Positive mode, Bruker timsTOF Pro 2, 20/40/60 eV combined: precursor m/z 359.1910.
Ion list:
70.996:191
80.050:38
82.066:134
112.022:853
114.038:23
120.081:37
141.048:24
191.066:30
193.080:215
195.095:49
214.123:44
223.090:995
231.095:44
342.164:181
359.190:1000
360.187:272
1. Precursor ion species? [M+H]+
2. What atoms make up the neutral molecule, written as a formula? C19H26N4OS
3. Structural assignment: Cc1cc(CN)cc(NC(=O)C2CCN(Cc3csc(C)n3)CC2)c1
